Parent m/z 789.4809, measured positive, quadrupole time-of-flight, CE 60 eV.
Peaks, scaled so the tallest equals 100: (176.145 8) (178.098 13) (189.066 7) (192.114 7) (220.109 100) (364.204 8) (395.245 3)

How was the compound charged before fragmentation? [2M+H]+. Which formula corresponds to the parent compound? C23H30N4O2. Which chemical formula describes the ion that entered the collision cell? C46H61N8O4+. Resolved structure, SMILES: CN1C(=O)CCC(C(=O)N2CCC(Cc3ccccc3)CC2)C1c1cnn(C)c1. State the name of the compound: 5-(4-benzylpiperidine-1-carbonyl)-1-methyl-6-(1-methyl-1H-pyrazol-4-yl)piperidin-2-one.
